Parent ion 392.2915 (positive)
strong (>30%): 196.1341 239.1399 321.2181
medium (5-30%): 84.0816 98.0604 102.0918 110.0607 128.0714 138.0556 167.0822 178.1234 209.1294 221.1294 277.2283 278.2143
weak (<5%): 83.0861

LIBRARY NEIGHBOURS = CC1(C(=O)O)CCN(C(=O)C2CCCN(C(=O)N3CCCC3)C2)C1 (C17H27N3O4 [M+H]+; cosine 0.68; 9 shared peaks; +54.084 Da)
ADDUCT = [M+H]+
NEUTRAL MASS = 391.2835
CANDIDATE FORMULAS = C19H38FN3O4 (-1.1 ppm), C22H37N3O3 (+1.9 ppm), C18H33N9O (+8.7 ppm), C19H39ClFN5 (-9.1 ppm); 19 CHNOPSFCl formulas within 10 ppm
FORMULA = C22H37N3O3
SMILES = O=C(C1CCN(C(=O)N2CCCC2)CC1)N1CCC(OC2CCCCC2)CC1
INSTRUMENT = Bruker timsTOF Pro 2
COLLISION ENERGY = 40 eV
CCS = 204.3
